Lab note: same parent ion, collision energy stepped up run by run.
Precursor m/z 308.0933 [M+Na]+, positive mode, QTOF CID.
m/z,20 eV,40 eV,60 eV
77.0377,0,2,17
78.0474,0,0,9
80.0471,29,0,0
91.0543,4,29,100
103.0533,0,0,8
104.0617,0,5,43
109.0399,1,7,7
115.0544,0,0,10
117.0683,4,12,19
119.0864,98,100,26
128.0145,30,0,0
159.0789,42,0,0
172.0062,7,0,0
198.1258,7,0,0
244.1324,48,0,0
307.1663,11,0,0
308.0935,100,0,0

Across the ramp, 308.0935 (C13H19NNaO4S+) is the base peak at the low end and 91.0543 (C7H7+) at the high end.
{"fragments": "128.0145 C3H7NNaOS+; 119.0864 C9H11+; 104.0617 C8H8+; 91.0543 C7H7+; 80.0471 C3H7NNa+; 77.0377 C6H5+", "formula": "C13H19NO4S", "smiles": "CCc1ccc(CS(=O)(=O)N(C)C(C)C(=O)O)cc1"}
